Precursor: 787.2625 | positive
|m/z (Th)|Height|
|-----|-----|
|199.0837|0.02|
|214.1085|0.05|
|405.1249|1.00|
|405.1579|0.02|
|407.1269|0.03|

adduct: [2M+Na]+
formula: C21H22N2O3S
smiles: CCCC(=O)Nc1cccc(NS(=O)(=O)c2ccc3ccccc3c2)c1C
instrument: Bruker timsTOF Pro 2
collision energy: 60 eV
ccs: 266.4
